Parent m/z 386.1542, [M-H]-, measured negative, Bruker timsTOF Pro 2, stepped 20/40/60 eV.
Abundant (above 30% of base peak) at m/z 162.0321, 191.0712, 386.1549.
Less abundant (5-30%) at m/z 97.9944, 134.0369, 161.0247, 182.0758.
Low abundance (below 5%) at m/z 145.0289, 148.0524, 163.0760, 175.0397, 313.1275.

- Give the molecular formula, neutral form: C20H25N3O3S
- Identify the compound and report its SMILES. c1cc2c(cc1OCC)CC(C(=O)Nc1ncc(C3CCNCC3)s1)CO2
